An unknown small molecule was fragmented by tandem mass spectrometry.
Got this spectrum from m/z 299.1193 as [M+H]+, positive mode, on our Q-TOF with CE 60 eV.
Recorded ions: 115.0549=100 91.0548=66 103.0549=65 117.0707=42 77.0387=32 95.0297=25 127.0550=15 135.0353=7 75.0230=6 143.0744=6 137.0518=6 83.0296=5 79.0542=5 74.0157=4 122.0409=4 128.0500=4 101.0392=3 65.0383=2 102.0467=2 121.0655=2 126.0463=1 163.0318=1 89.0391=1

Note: [M+H]+ assumed; M = 299.1193 - 1.0073 = 298.1120 Da.
Mass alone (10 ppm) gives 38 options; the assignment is C17H15FN2O2, error +0.9 ppm, RDBE 11.
My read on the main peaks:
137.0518 C7H6FN2+, loss of C10H10O2
135.0353 C7H4FN2+, loss of C10H12O2
95.0297 C6H4F+, loss of C11H12N2O2
91.0548 C7H7+, loss of C10H9FN2O2; benzyl/tropylium
79.0542 C6H7+, loss of C11H9FN2O2
77.0387 C6H5+, loss of C11H11FN2O2; phenyl
75.0230 C6H3+, loss of C11H13FN2O2
Compound: OC(Cc1ccccc1)Cc1nc(-c2ccc(F)cc2)no1; Formula: C17H15FN2O2
